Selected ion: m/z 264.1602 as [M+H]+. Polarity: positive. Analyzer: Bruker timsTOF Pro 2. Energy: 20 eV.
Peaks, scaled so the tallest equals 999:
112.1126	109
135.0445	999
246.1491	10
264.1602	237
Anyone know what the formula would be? C15H21NO3. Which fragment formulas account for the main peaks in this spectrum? 135.0445 C8H7O2+, 112.1126 C7H14N+. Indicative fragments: 135.0445 = methylenedioxybenzyl or methoxybenzoyl. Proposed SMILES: COc1ccc(C(=O)N2CCCC(C)C2CO)cc1.
